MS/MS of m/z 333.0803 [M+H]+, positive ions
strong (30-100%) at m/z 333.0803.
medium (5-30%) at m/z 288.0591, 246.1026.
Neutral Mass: 332.0732
Candidate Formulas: C18H12N4OS (-0.5 ppm), C19H18Cl2O (-1.3 ppm), C13H16O10 (-4.0 ppm), C11H9FN10S (+4.2 ppm), C12H14ClF5N2O (+4.6 ppm); 43 CHNOPSFCl formulas within 5 ppm
Formula: C18H12N4OS
Class: Organoheterocyclic compounds > Pteridines and derivatives
Smiles: O=c1[nH]c(=S)[nH]c2nc(-c3ccccc3)c(-c3ccccc3)nc12
Name: SCR7 pyrazine
Instrument: Orbitrap ID-X
Collision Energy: NCE 20
